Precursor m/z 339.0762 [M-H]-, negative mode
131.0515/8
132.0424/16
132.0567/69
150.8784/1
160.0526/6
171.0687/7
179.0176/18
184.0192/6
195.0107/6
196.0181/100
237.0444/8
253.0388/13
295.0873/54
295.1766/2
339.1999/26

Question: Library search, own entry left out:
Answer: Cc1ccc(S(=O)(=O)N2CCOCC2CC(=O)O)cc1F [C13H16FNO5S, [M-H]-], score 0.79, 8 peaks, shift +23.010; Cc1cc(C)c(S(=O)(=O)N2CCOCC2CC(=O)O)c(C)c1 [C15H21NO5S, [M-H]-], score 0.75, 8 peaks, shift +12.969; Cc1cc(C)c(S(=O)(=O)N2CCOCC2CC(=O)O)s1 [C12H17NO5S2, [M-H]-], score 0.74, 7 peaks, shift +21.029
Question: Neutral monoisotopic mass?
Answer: 340.0841
Question: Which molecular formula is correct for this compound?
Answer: C13H16N4O5S
Question: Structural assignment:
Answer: Cn1ncc2cc(S(=O)(=O)N3CCOCC3CC(=O)O)cnc21
Question: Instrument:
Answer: Bruker timsTOF Pro 2
Question: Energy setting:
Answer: 40 eV
Question: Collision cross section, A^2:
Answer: 180.2
